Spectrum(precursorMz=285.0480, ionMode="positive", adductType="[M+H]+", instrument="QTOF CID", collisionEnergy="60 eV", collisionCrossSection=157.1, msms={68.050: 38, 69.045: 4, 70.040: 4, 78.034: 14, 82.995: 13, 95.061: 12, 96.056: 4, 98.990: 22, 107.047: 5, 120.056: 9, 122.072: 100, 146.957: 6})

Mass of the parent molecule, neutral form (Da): 284.0402
Annotated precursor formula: C10H13N4O2S2+
Formula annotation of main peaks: 122.072 C6H8N3+; 82.995 C4H3S+; 68.050 C4H6N+
Which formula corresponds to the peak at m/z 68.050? C4H6N+
From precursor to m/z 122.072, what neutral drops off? C4H5NO2S2
Neutral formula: C10H12N4O2S2
Q: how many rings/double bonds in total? 7
Groups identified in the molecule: sulfonamide, thiophene
Compound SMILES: O=S(=O)(NC1CCCn2ncnc21)c1cccs1
